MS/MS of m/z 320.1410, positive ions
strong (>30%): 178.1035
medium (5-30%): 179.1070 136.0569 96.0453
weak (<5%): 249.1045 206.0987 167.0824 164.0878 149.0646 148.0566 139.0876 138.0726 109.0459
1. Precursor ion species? [M+H]+
2. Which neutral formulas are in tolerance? C10H24Cl2FN5O (-1.5 ppm), C16H18FN3O3 (+1.6 ppm), C13H19F2N3O4 (-2.0 ppm), C16H21N3O2S (-5.4 ppm); 44 CHNOPSFCl formulas within 10 ppm
3. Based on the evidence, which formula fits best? C16H18FN3O3
4. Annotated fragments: 249.1045 C13H14FN2O2+, 178.1035 C11H13FN+, 164.0878 C10H11FN+, 136.0569 C8H7FN+
5. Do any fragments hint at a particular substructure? 109.0459 = fluorobenzyl
6. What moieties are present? lactam; imide; urea; benzene ring; aryl fluoride
7. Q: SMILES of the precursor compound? Cc1cc(F)ccc1N1CCCC(N2C(=O)CN(C)C2=O)C1=O
8. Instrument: Bruker timsTOF Pro 2
9. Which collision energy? 40 eV
10. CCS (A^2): 169.6
